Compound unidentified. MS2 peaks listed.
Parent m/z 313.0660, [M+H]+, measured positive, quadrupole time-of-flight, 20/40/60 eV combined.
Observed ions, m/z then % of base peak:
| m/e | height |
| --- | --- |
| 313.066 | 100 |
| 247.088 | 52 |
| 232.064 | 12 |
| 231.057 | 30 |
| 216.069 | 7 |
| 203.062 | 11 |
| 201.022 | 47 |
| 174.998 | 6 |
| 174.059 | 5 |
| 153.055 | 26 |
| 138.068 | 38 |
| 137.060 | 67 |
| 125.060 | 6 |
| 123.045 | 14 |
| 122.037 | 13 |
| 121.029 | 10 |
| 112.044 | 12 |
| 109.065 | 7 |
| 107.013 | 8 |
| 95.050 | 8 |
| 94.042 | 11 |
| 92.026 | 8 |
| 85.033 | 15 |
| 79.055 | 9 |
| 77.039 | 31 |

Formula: C13H13FN2O4S
Smiles: COc1ccc(S(=O)(=O)Nc2ccc(F)cn2)cc1OC
